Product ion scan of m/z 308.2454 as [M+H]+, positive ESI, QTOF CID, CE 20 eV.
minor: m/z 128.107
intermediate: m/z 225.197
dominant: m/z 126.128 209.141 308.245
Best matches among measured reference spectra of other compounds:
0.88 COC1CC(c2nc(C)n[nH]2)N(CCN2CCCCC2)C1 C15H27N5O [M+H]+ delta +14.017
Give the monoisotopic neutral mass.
307.2372
Chemical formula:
C16H29N5O
Precursor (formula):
C16H30N5O+
Predicted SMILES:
COC1CC(c2nc(C)n[nH]2)N(CCN2CCC(C)CC2)C1
